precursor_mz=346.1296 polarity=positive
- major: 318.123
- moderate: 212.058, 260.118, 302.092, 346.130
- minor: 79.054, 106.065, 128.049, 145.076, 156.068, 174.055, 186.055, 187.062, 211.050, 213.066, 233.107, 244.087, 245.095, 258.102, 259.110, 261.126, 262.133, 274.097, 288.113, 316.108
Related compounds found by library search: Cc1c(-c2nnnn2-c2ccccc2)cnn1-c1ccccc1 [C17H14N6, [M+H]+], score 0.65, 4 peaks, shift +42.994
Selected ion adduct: [M+H]+
State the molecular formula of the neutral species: C19H15N5O2
Determine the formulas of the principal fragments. 186.055 C11H8NO2+, 79.054 C6H7+
Candidate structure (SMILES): Cc1ccc(-n2nnnc2-c2cnc3cc4c(cc3c2C)OCO4)cc1
MS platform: Orbitrap ID-X
Collision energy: NCE 15/20/60 merged
